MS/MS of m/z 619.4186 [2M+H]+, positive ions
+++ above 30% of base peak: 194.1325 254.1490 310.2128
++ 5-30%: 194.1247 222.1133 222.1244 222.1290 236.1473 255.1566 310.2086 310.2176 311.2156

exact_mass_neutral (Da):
309.2052
Molecular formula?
C16H27N3O3
Enter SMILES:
COC(=O)C(C)(C)NC(=O)c1cc(C(C)C)n(C(C)(C)C)n1
Instrument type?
Bruker timsTOF Pro 2
Energy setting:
40 eV
CCS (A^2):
252.0
